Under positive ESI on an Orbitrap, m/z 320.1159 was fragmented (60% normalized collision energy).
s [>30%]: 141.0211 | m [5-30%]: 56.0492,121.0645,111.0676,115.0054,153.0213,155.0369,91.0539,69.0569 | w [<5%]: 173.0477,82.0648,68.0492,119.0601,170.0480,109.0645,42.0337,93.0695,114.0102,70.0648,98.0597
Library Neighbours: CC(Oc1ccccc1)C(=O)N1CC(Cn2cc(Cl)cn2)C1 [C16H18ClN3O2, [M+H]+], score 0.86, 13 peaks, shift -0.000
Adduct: [M+H]+
Formula: C16H18ClN3O2
Fragments: 141.0211 C6H6ClN2+, 121.0645 C8H9O+, 56.0492 C3H6N+
Rdbe: 9
Groups: amide, benzene ring, pyrazole, aryl chloride
Smiles: Cc1cccc(OCC(=O)N2CC(Cn3cc(Cl)cn3)C2)c1
